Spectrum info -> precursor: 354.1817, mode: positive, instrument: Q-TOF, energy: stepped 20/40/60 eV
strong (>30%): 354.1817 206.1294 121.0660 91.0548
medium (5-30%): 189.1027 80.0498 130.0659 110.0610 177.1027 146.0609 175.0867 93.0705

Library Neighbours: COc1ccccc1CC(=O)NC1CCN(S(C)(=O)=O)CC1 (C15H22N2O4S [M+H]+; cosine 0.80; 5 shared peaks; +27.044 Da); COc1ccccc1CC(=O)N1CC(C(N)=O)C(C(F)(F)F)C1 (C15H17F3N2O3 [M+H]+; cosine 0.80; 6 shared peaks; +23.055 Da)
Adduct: [M+H]+
Candidate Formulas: C11H25FN7O3P (+1.1 ppm), C20H23N3O3 (+1.4 ppm), C17H27N3O3S (-8.2 ppm); 46 CHNOPSFCl formulas within 10 ppm
Formula: C20H23N3O3
Diagnostic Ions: 91.0548 = benzyl/tropylium
Groups: amide, lactam, methoxy, benzene ring, pyridine
Name: 2-(2-methoxyphenyl)-N-{[(2R,3S)-1-methyl-5-oxo-2-(pyridin-4-yl)pyrrolidin-3-yl]methyl}acetamide
Smiles: COc1ccccc1CC(=O)NCC1CC(=O)N(C)C1c1ccncc1
